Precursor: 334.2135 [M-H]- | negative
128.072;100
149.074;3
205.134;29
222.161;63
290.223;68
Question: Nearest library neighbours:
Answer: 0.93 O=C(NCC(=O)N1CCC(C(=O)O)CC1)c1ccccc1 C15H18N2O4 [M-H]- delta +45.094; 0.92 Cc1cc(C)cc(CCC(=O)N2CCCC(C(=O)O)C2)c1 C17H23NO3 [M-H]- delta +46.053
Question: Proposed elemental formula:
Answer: C18H29N3O3
Question: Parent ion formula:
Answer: C18H28N3O3-
Question: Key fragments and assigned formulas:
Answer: 290.223 C17H28N3O-; 222.161 C12H20N3O-; 205.134 C12H17N2O-; 128.072 C6H10NO2-
Question: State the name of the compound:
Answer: 1-{3-[3,5-dimethyl-1-(2-methylpropyl)-1H-pyrazol-4-yl]propanoyl}piperidine-3-carboxylic acid
Question: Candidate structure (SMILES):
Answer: Cc1nn(CC(C)C)c(C)c1CCC(=O)N1CCCC(C(=O)O)C1
Question: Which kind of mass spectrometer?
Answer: Bruker timsTOF Pro 2
Question: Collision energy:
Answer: 40 eV
Question: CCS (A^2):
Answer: 192.0
